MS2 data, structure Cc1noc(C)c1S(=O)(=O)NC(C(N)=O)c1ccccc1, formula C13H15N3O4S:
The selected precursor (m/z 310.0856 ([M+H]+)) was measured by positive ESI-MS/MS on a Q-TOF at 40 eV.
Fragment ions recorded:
77.0381 6 C6H5+
79.0555 14 C6H7+
98.0589 6 C5H8NO+
106.0648 100 C7H8N+
117.9959 20 C3H4NO2S+
117.9993 7
134.0546 4
134.0614 9 C8H8NO+
160.0072 19 C5H6NO3S+
CCS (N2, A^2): 165.9
